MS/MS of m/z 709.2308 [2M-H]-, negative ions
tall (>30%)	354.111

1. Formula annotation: C17H22ClNO5
2. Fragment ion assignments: 354.111 C17H21ClNO5-
3. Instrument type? Bruker timsTOF Pro 2
4. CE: 20 eV
5. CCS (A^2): 256.0
